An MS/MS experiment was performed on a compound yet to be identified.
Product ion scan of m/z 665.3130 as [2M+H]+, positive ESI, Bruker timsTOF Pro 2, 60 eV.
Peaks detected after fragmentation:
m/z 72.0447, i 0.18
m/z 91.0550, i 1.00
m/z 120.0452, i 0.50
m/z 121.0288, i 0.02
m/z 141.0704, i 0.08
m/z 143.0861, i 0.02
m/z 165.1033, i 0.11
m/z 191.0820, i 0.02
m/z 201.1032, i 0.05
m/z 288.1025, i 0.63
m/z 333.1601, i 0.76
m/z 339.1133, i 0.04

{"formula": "C21H20N2O2", "groups": "amide, benzene ring", "smiles": "CN(C)C(=O)c1ccc(NC(=O)Cc2cccc3ccccc23)cc1"}
